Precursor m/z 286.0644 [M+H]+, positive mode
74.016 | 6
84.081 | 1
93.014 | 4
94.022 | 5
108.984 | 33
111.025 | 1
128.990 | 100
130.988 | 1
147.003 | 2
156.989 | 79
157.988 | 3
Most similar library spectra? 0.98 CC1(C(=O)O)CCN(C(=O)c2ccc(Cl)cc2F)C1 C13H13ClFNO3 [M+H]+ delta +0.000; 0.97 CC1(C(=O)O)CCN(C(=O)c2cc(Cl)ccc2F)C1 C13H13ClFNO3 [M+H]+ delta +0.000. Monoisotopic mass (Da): 285.0568. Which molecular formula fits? C13H13ClFNO3. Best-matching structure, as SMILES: O=C(NC1(C(=O)O)CCCC1)c1cc(Cl)ccc1F. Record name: 1-(5-chloro-2-fluorobenzamido)cyclopentane-1-carboxylic acid. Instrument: Bruker timsTOF Pro 2. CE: 60 eV. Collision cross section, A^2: 158.6.
